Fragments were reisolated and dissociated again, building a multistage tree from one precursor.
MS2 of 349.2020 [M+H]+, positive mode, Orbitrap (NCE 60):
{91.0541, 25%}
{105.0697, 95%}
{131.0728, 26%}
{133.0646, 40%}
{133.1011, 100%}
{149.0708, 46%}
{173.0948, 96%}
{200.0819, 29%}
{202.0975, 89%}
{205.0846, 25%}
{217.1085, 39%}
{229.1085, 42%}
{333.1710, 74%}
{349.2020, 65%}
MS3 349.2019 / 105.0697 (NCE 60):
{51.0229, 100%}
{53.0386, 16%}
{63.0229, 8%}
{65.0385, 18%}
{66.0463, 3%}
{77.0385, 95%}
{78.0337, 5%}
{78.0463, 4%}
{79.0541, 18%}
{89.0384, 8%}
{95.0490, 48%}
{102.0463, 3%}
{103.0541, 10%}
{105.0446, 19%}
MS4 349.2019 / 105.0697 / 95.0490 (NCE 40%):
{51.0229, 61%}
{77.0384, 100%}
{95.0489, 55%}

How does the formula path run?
C21H25N4O+, minus C13H16N4O gives C8H9+
Formula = C21H24N4O
Smiles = Cc1cc(C)n(-c2ccc(C(=O)NCc3ccc(C(C)C)cc3)cn2)n1
Name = 6-(3,5-DIMETHYL-1H-PYRAZOL-1-YL)-N-{[4-(PROPAN-2-YL)PHENYL]METHYL}PYRIDINE-3-CARBOXAMIDE
